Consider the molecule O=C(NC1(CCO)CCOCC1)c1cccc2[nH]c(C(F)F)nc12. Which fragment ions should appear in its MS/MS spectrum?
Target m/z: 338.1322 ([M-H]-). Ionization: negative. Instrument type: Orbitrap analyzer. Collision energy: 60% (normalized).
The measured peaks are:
41.9981=44 "CNO-"
117.0453=27 "C7H5N2-"
127.0296=25 "C8H3N2-"
145.0401=31 "C8H5N2O-"
147.0357=62 "C8H4FN2-"
166.0340=10 "C8H4F2N2-"
167.0419=20 "C8H5F2N2-"
170.0352=13 "C9H4N3O-"
188.0459=24
190.0414=100
192.0572=27
210.0476=51
231.0805=12
243.0804=10
244.0884=21
298.1190=17 "C16H16N3O3-"
